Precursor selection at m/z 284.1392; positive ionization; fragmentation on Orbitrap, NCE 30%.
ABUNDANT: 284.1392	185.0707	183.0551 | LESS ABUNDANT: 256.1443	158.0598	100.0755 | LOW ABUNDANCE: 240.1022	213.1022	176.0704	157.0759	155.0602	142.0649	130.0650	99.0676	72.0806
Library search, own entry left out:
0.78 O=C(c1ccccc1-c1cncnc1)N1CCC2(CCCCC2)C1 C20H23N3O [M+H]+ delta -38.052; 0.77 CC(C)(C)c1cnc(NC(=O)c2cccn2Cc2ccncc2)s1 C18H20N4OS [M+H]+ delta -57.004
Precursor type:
[M+H]+
Formula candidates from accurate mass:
C16H17N3O2 (-0.5 ppm), C8H21N5O4S (+1.8 ppm), C11H17F4N3O (+4.1 ppm), C13H18FN3O3 (-4.6 ppm); 12 CHNOPSFCl formulas within 5 ppm
Give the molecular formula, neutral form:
C16H17N3O2
Signature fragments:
100.0755 = methylene-morpholinium
Identify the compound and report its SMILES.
n1cnc(-c2ccccc2)c(C(=O)N2CCOC(C)C2)c1
